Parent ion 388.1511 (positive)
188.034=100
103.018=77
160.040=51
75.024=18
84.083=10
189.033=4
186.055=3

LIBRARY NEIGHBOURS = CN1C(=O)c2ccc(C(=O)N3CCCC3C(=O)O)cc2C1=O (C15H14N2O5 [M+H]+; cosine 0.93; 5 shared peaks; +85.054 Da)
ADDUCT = [M+H]+
NEUTRAL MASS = 387.1430
FORMULA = C19H21N3O6
PRECURSOR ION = C19H22N3O6+
FRAGMENTS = 188.034 C10H6NO3+; 186.055 C11H8NO2+; 160.040 C9H6NO2+; 103.018 C7H3O+; 75.024 C6H3+
GROUPS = carboxylic acid; amide; imide; benzene ring; piperidine
SMILES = CN(CC(=O)N1CCCC(C(=O)O)C1)C(=O)c1ccc2c(c1)C(=O)N(C)C2=O
INSTRUMENT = Bruker timsTOF Pro 2
COLLISION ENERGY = 60 eV
CCS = 256.2
